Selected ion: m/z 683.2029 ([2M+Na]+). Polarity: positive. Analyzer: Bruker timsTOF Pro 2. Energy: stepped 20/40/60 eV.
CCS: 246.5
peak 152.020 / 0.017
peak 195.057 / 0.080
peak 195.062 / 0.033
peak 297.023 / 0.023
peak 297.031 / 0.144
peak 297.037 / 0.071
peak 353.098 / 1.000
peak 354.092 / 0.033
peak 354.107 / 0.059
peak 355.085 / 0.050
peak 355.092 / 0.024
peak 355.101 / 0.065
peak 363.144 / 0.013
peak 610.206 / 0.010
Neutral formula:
C14H22N2O3S2
What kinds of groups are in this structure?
amide, sulfone, thiazole
Compound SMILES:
CC(C)(C)N(CCS(C)(=O)=O)C(=O)c1scnc1C1CC1
